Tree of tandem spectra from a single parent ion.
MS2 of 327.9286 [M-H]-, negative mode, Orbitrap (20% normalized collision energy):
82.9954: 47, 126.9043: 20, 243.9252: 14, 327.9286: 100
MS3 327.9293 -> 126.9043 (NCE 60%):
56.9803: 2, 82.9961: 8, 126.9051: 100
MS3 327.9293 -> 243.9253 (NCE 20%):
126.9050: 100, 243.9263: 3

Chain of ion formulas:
C11H7INOS- -(C11H7NOS)-> I-
C11H7INOS- -(C4H4S)-> C7H3INO-
Suggest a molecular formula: C11H8INOS
Canonical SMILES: s1cccc1C(=O)Nc1ccc(I)cc1
